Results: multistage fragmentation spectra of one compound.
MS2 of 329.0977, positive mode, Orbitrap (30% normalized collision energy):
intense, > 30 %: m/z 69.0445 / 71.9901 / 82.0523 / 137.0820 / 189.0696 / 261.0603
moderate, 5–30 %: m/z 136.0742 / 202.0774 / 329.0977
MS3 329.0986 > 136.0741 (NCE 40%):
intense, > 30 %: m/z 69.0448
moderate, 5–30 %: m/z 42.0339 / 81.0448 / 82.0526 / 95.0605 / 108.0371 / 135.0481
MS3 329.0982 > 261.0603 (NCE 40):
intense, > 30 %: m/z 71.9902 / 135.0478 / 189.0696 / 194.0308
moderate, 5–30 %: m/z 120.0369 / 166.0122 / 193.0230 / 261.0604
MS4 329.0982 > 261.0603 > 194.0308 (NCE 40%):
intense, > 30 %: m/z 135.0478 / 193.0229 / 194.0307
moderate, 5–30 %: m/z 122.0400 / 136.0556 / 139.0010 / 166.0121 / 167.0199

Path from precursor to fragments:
C15H14FN6S+ -(C3H4N2)-> C12H10FN4S+
{"adduct": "[M+H]+", "formula": "C15H13FN6S", "smiles": "Fc1ccc(-c2cn3nc(NCCn4ccnc4)sc3n2)cc1"}
